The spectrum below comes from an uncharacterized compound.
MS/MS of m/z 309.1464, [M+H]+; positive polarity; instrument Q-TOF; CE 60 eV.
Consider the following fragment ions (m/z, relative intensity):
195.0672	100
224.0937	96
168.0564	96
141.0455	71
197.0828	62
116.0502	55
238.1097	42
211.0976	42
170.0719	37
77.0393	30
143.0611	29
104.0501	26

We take [M+H]+, so the intact neutral weighs 309.1464 - 1.0073 = 308.1391 Da.
36 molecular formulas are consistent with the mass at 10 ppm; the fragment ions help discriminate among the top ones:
C16H16N6O +1.8 ppm, 94%
C15H20N2O5 +6.2 ppm, 70%
C13H22F2N2O2S +6.9 ppm, 54%
C10H21ClN6O3 +8.9 ppm, 50%
C9H21N6O4P +9.5 ppm, 74%
Given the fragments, C16H16N6O is the most plausible formula (+1.8 ppm; RDBE 12).
Fragment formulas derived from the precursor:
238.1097 C13H12N5+, loss of C3H5NO
224.0937 C12H10N5+, loss of C4H7NO
197.0828 C11H9N4+, loss of C5H8N2O
195.0672 C11H7N4+, loss of C5H10N2O
77.0393 C6H5+, loss of C10H12N6O; phenyl
Portions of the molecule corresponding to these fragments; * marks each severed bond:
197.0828 *c1ncnc2c1ncn2-c1ccccc1
195.0672 *c1ncnc2c1ncn2-c1ccccc1
77.0393 *c1ccccc1
The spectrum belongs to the C16H16N6O compound CN1CCN(c2ncnc3c2ncn3-c2ccccc2)CC1=O.
